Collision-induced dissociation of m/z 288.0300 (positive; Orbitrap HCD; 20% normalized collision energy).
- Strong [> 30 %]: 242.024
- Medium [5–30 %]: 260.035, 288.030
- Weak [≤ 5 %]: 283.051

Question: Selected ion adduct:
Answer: [M+H]+
Question: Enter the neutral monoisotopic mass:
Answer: 287.0228
Question: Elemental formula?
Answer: C12H8F3NO2S
Question: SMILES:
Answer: O=C(O)Cc1csc(-c2cccc(C(F)(F)F)c2)n1
